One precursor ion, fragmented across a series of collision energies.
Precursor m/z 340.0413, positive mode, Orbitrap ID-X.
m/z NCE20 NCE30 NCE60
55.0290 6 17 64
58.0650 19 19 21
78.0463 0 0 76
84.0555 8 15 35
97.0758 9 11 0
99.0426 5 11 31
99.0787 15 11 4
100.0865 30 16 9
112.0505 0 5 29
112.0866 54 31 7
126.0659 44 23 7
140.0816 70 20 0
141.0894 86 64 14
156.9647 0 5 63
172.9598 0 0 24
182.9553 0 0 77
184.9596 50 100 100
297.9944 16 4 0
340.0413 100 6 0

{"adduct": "[M+H]+", "fragments": "184.9596 C7H6BrO+; 172.9598 C6H6BrO+; 156.9647 C6H6Br+; 78.0463 C6H6+", "formula": "C12H14BrN5O2", "smiles": "CCCn1nnnc1NC(=O)COc1ccc(Br)cc1"}
